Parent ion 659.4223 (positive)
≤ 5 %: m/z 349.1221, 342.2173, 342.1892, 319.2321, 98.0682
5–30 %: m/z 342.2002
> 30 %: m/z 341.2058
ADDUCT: [2M+Na]+
FORMULA: C16H26N6O
FRAGMENTS: 341.2058 C16H26N6NaO+
SMILES: CCc1nnc(N2CCC3C(C2)NC(=O)N3C(C)C)nc1CC
INSTRUMENT: Bruker timsTOF Pro 2
COLLISION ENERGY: 60 eV
CCS: 249.2
